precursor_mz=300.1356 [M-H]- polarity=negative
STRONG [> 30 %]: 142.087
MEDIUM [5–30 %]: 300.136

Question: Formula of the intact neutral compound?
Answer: C16H19N3O3
Question: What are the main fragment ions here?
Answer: 142.087 C7H12NO2-
Question: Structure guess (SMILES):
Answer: CC1(C(=O)O)CCCN(C(=O)Cc2cnn3ccccc23)C1
Question: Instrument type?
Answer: Orbitrap ID-X
Question: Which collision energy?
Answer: NCE 20%
